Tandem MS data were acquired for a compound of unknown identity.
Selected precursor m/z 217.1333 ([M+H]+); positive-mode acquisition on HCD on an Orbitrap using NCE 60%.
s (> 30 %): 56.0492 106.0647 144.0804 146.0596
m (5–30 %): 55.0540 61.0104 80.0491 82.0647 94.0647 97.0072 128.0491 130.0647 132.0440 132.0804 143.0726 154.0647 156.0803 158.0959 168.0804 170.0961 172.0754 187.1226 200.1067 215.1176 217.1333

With [M+H]+ as the ion type, we get M = 217.1333 - 1.0073 = 216.1260.
Candidates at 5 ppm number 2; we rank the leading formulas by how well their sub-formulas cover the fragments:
C13H16N2O -1.1 ppm, 91%
C8H16F4N2 +4.9 ppm, 0%
C8H16F4N2 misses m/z 144.0804; C13H16N2O gets it as C10H10N+.
C13H16N2O accounts for the largest share of fragment intensity and is selected (-1.1 ppm, RDBE 7).
Assign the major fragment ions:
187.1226 C12H15N2+, loss of formaldehyde (CH2O)
146.0596 C9H8NO+, loss of C4H9N
144.0804 C10H10N+, loss of C3H7NO
132.0804 C9H10N+, loss of C4H7NO
132.0440 C8H6NO+, loss of C5H11N
106.0647 C7H8N+, loss of C6H9NO
56.0492 C3H6N+, loss of C10H11NO
Product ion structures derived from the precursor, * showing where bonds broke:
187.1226 *Nc1ccccc1CC1(*)CCNCC1
146.0596 *C1(*)Cc2ccccc2NC1=O
132.0440 *Cc1ccccc1NC(*)=O
106.0647 *Cc1ccccc1N*
Assigned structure O=C1Nc2ccccc2CC12CCNCC2; molecular formula C13H16N2O.
